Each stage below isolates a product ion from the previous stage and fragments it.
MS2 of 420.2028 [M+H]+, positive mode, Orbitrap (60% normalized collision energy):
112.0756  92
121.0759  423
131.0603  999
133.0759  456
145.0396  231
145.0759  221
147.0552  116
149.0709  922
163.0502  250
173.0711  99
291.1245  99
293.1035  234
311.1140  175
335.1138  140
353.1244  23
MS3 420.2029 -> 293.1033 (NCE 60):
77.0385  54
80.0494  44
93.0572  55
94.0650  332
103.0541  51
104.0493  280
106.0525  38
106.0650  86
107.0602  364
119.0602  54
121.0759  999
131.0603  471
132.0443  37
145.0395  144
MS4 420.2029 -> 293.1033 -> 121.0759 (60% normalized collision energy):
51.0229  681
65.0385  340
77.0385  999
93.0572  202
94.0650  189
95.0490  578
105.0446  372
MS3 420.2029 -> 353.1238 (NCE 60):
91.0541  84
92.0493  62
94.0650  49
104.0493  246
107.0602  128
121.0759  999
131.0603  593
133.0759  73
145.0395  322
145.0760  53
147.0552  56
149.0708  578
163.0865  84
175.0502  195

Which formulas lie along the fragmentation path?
C23H26N5O3+ -(C7H13NO)-> C16H13N4O2+ -(C9H4N2O2)-> C7H9N2+
Formula	C23H25N5O3
Smiles	CC(=O)Nc1ccc(NC(=O)Cn2nc(C(=O)N3CCCCC3)c3ccccc32)cc1
Name	N-(4-ACETAMIDOPHENYL)-2-[3-(PIPERIDINE-1-CARBONYL)-1H-INDAZOL-1-YL]ACETAMIDE
